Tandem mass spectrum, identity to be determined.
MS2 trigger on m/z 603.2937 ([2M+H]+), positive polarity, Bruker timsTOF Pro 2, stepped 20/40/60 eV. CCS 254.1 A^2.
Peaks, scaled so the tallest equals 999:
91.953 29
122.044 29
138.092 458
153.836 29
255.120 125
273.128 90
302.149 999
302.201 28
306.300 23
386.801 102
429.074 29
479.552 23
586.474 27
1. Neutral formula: C16H19N3O3
2. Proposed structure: C1(C(=O)Nc2ccc3c(c2)OCC(=O)N3)CC12CCNCC2
